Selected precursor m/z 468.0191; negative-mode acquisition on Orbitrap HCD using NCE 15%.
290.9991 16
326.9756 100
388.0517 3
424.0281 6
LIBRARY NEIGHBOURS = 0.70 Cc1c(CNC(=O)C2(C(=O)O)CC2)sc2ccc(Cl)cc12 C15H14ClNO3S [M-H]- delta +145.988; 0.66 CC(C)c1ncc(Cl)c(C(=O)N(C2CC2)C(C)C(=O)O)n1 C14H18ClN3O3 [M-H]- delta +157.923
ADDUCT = [M-H]-
FORMULA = C19H17Cl2N3O5S
FRAGMENTS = 424.0281 C18H16Cl2N3O3S-
CLASS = Amino acids, peptides, and analogues
SMILES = Cc1onc(-c2c(Cl)cccc2Cl)c1C(=O)NC1C(=O)N2C1SC(C)(C)C2C(=O)O
NAME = dicloxacillin
